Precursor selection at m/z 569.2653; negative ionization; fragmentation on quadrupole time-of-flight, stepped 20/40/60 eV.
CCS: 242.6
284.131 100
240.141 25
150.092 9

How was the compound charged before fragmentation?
[2M-H]-
Determine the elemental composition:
C17H19NO3
Which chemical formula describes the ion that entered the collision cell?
C34H37N2O6-
Canonical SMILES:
O=C(O)c1cccc(CNC(=O)C2C3C4CCC(C4)C23)c1
